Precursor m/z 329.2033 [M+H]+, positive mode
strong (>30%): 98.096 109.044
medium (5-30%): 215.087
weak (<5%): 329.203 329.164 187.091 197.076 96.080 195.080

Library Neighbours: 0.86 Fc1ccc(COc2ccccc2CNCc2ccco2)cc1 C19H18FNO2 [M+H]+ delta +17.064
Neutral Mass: 328.1951
Candidate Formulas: C22H29Cl (+0.7 ppm), C19H30ClFO (-2.7 ppm), C20H25FN2O (+2.8 ppm), C20H28N2S (-3.9 ppm), C10H23F3N8O (+4.1 ppm); 13 CHNOPSFCl formulas within 5 ppm
Formula: C20H25FN2O
Precursor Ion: C20H26FN2O+
Fragments: 215.087 C14H12FO+; 109.044 C7H6F+; 98.096 C6H12N+
Diagnostic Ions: 109.044 = fluorobenzyl
Smiles: Fc1ccccc1COc1ccccc1CNCC1CCNCC1
Instrument: Orbitrap ID-X
Collision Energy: NCE 30%
